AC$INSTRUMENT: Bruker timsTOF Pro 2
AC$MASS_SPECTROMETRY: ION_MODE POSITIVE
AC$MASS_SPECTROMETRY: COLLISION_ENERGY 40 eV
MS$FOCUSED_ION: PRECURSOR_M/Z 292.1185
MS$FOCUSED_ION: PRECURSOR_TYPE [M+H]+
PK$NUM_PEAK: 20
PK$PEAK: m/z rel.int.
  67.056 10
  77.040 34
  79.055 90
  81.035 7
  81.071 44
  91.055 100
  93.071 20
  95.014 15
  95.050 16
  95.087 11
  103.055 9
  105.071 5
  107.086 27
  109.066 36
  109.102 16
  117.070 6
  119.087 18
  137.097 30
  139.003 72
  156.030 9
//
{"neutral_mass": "291.1107", "formula": "C15H17NO5", "rdbe": "8", "groups": "carboxylic acid, amide, furan", "smiles": "O=C(O)c1ccc(C(=O)NC2C3CCOC3C23CCC3)o1"}
